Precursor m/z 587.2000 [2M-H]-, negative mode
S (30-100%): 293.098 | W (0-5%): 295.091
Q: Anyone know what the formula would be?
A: C14H18N2O3S
Q: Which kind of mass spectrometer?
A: Bruker timsTOF Pro 2
Q: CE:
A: 40 eV
Q: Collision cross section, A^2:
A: 234.8
